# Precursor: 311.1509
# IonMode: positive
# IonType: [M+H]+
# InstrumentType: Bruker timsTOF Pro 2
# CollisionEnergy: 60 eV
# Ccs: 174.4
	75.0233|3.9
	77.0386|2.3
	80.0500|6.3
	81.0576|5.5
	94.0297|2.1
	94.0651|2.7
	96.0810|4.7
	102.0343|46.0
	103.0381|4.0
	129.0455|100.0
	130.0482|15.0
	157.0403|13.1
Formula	C17H18N4O2
Smiles	Cc1noc(C)c1C(C)CNC(=O)c1ccc2nccnc2c1
